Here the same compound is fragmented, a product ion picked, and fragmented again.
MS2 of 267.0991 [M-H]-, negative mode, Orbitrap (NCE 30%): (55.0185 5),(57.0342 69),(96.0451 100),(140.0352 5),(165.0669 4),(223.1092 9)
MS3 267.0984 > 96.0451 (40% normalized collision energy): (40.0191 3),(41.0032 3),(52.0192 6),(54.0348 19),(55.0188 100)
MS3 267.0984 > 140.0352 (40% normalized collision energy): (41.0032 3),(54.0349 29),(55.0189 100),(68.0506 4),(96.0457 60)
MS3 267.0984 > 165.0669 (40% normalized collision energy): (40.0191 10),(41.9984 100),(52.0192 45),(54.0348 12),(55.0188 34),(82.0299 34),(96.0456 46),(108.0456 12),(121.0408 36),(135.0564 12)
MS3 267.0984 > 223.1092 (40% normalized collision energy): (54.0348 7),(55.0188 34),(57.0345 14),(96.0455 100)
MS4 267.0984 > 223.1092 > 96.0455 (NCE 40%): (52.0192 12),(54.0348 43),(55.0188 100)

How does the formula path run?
C12H15N2O5- -(C7H9NO4)-> C5H6NO-
C12H15N2O5- -(C6H9NO2)-> C6H6NO3-
C12H15N2O5- -(C4H6O3)-> C8H9N2O2-
C12H15N2O5- -(CO2)-> C11H15N2O3- -(C6H9NO2)-> C5H6NO-
- Formula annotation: C12H16N2O5
- Resolved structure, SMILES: n1c(C)oc(C(=O)N2CCOCC2CC(=O)O)c1C
